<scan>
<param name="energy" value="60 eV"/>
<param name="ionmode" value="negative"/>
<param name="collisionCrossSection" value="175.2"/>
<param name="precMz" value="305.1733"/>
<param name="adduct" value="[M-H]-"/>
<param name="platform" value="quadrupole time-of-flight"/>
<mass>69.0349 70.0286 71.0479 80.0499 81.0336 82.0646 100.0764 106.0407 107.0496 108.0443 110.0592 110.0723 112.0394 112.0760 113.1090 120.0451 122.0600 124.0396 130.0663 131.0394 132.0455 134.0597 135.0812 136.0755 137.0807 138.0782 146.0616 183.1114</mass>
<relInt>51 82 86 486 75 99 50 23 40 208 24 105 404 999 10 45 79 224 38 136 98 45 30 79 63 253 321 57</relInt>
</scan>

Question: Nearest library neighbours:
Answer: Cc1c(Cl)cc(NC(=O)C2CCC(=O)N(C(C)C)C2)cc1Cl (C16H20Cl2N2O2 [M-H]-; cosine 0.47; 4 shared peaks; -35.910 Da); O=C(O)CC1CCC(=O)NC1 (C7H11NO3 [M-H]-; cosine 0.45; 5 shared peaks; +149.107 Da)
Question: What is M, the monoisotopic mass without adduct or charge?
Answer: 306.1804
Question: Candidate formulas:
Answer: C14H22N6O2 (+0.5 ppm), C9H23ClN10 (+3.3 ppm), C19H24F2O (+3.4 ppm), C13H27ClN4O2 (-5.5 ppm), C14H24F6 (+7.7 ppm); 19 CHNOPSFCl formulas within 10 ppm
Question: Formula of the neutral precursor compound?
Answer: C14H22N6O2
Question: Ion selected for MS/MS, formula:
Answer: C14H21N6O2-
Question: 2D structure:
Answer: CC(C)N1CC(C(=O)N2CCCC2c2nnn[nH]2)CCC1=O
Question: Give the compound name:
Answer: 1-(propan-2-yl)-5-[2-(1H-1,2,3,4-tetrazol-5-yl)pyrrolidine-1-carbonyl]piperidin-2-one
